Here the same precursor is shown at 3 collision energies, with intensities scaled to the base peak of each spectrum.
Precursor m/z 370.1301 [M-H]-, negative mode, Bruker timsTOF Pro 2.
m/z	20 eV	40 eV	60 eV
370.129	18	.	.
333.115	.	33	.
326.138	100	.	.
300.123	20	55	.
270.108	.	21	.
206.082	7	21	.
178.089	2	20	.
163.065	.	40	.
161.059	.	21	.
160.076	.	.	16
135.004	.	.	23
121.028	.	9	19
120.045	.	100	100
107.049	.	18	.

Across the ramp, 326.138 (C19H20NO4-) is the base peak at the low end and 120.045 (C7H6NO-) at the high end.
1. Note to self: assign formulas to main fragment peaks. 326.138 C19H20NO4-; 300.123 C17H18NO4-; 206.082 C11H12NO3-; 163.065 C9H9NO2-; 161.059 C10H9O2-; 160.076 C10H10NO-; 121.028 C7H5O2-; 120.045 C7H6NO-
2. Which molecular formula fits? C20H21NO6
3. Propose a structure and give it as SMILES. COc1ccc(CNC(=O)CCc2ccc3c(c2)OCCO3)cc1C(=O)O
